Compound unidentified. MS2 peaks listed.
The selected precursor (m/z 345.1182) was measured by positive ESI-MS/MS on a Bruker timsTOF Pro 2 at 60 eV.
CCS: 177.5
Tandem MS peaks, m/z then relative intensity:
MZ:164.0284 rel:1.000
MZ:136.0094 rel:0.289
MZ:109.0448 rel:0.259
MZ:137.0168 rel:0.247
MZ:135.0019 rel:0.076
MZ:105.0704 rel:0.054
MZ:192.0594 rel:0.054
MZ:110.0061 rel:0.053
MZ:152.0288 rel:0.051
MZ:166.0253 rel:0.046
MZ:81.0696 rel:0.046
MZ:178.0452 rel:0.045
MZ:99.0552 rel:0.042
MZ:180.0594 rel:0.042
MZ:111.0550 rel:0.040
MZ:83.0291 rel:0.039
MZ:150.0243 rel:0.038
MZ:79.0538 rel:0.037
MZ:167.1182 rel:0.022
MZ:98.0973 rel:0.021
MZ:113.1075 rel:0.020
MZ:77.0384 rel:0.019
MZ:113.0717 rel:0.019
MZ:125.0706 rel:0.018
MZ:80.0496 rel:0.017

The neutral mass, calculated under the [M+H]+ assumption, is 345.1182 - 1.0073 = 344.1109 Da.
My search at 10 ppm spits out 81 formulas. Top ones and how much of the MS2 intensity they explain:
C17H17FN4OS +0.6 ppm, 100%
C14H18F2N4O2S -2.7 ppm, 100%
C14H15F3N4O3 +3.8 ppm, 100%
C15H22FN2O2PS -4.2 ppm, 100%
C16H22ClFN2OS -4.7 ppm, 100%
Fragments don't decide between C17H17FN4OS and C14H15F3N4O3 here. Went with C17H17FN4OS (+0.6 ppm, RDBE 11).
Major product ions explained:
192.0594 C9H10N3S+, loss of C8H8FNO
180.0594 C8H10N3S+, loss of C9H8FNO
137.0168 C6H5N2S+, loss of C11H13FN2O
136.0094 C6H4N2S+, loss of C11H14FN2O
111.0550 C5H7N2O+, loss of C12H11FN2S
109.0448 C7H6F+, loss of C10H12N4OS; fluorobenzyl
99.0552 C4H7N2O+, loss of C13H11FN2S
79.0538 C6H7+, loss of C11H11FN4OS
Spectrum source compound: CCN(CC(=O)NCc1ccc(F)cc1)c1ncnc2ccsc12, C17H17FN4OS.
